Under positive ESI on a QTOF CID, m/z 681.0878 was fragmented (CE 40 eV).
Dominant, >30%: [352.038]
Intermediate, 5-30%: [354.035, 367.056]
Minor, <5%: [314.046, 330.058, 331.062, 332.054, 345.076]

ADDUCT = [2M+Na]+
FORMULA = C14H16ClNO4S
GROUPS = carboxylic acid; sulfonamide; benzene ring; pyrrolidine; aryl chloride
SMILES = Cc1ccc(Cl)c(S(=O)(=O)N2C3CCC2C(C(=O)O)C3)c1
